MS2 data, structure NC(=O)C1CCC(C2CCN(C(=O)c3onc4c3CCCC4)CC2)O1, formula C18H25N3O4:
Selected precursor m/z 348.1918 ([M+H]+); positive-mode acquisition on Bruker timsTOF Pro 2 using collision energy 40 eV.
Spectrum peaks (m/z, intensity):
BIG PEAKS (30-100%):
150.055 [C8H8NO2+], 119.086 [C9H11+], 122.060 [C7H8NO+], 179.082 [C9H11N2O2+]
MID-SIZE PEAKS (5-30%):
303.170 [C17H23N2O3+], 91.054 [C7H7+], 93.070 [C7H9+], 167.082 [C8H11N2O2+], 147.081 [C10H11O+], 180.102 [C10H14NO2+], 109.101 [C8H13+], 154.123 [C9H16NO+], 164.107 [C10H14NO+], 152.107 [C9H14NO+], 94.065 [C6H8N+], 137.097 [C9H13O+], 107.086 [C8H11+], 80.013 [C4H2NO+], 285.159 [C17H21N2O2+], 79.054 [C6H7+]
Ion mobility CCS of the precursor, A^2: 177.9
